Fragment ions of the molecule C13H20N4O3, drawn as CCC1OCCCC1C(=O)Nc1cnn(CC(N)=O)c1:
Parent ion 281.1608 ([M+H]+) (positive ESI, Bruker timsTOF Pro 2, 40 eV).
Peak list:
67.0548 18 C5H7+
71.0496 34 C4H7O+
93.0702 14 C7H9+
94.0404 25 C4H4N3+
95.0859 94 C7H11+
96.0560 100 C4H6N3+
111.0669 66 C4H7N4+
113.0965 33 C7H13O+
122.0352 52 C5H4N3O+
139.0615 35 C5H7N4O+
140.0691 8 C7H10NO2+
141.0772 27 C5H9N4O+
150.0663 12 C7H8N3O+
176.0825 10 C9H10N3O+
218.1291 14 C12H16N3O+
236.1389 9 C12H18N3O2+
